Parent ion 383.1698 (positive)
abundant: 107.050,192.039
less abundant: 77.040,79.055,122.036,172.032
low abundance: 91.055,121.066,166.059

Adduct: [M+H]+
Formula: C18H21F3N4O2
Name: 1-{[2-(cyclopentyloxy)phenyl]methyl}-3-[1-(2,2,2-trifluoroethyl)-1H-pyrazol-3-yl]urea
Smiles: O=C(NCc1ccccc1OC1CCCC1)Nc1ccn(CC(F)(F)F)n1
Instrument: Bruker timsTOF Pro 2
Collision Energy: 60 eV
Ccs: 187.7
